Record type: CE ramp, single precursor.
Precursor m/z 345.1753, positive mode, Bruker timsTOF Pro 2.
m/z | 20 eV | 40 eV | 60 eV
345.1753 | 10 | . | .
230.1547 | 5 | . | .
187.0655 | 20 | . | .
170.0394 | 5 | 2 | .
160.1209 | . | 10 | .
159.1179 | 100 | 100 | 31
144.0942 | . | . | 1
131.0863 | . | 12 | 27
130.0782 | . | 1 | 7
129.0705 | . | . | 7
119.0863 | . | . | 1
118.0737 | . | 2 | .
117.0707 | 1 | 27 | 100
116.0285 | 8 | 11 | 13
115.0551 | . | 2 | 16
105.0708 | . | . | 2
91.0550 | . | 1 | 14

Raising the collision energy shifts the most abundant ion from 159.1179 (C12H15+) to 117.0707 (C9H9+).
ADDUCT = [M+H]+
FORMULA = C18H24N4OS
SMILES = Cc1nnc(SCCC(=O)NC(C)c2ccc3c(c2)CCCC3)[nH]1
